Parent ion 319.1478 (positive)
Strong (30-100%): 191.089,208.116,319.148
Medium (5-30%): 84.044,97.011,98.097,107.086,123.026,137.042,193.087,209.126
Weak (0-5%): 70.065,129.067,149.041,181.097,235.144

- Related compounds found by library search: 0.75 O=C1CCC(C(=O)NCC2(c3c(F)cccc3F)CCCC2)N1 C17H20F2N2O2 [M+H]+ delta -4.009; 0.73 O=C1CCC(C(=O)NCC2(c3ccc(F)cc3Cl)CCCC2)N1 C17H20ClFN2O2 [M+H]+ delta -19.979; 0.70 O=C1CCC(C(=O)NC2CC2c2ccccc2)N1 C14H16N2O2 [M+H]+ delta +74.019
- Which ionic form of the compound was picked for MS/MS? [M+H]+
- Candidate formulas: C17H22N2O2S (+1.0 ppm), C12H17F3N6O (-3.4 ppm), C14H21ClF2N4 (-5.5 ppm), C17H19FN2O3 (+8.0 ppm), C19H20F2O2 (-8.2 ppm); 45 CHNOPSFCl formulas within 10 ppm
- Neutral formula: C17H22N2O2S
- Peak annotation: 208.116 C12H18NS+; 191.089 C12H15S+; 181.097 C9H13N2O2+; 137.042 C8H9S+; 123.026 C7H7S+; 107.086 C8H11+; 98.097 C6H12N+; 84.044 C4H6NO+
- What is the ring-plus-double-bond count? 8
- Functional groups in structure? amide; lactam; thiophene
- Suggested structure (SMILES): N1(C(=O)C2CCC(=O)N2)CCCCCC1C=Cc1cccs1
- Which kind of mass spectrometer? Bruker timsTOF Pro 2
- CE: 20 eV
- CCS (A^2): 167.0
